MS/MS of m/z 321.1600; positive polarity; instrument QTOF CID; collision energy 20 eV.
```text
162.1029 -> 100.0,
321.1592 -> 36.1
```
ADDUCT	[M+H]+
FORMULA	C15H21ClN6
SMILES	c1(CN(C)C2CCCN(c3cccnn3)C2)nn(C)cc1Cl
